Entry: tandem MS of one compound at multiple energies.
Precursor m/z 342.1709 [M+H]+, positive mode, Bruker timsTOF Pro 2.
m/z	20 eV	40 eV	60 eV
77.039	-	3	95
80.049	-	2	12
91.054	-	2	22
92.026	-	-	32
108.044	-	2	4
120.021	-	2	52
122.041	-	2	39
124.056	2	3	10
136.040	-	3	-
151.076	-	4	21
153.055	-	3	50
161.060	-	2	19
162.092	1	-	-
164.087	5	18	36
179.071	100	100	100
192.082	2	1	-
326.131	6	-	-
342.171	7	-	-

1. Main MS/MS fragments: 179.071 C10H11O3+; 161.060 C10H9O2+; 153.055 C8H9O3+; 151.076 C9H11O2+; 120.021 C7H4O2+; 92.026 C6H4O+; 91.054 C7H7+; 80.049 C5H6N+
2. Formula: C20H23NO4
3. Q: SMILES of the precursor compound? COc1cc(CN2CCc3ccccc3C2CO)cc2c1OCCO2
